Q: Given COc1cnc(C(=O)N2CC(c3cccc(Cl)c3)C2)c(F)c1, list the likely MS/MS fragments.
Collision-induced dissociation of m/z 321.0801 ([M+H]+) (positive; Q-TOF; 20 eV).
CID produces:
strong (>30%): 154.0302 321.0808
medium (5-30%): 126.0353 151.0313 183.0569
weak (<5%): 115.0550 172.0411
